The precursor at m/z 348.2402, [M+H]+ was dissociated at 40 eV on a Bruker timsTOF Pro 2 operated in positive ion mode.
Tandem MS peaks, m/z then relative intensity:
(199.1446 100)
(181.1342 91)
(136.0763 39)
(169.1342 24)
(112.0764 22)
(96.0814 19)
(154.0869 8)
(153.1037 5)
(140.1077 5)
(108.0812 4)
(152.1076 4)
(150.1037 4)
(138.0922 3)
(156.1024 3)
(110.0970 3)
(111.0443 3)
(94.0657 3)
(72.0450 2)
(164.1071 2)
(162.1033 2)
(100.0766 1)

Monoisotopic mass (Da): 347.2321
Which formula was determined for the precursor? C18H30N5O2+
The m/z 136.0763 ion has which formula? C8H10NO+
Which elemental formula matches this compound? C18H29N5O2
From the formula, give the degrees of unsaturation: 7
What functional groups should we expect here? amide; alcohol; tertiary amine; piperidine
Best-matching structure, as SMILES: CN(C)C(=O)CC1(O)CCCN(Cc2nnc(C3CC3)n2C2CC2)C1
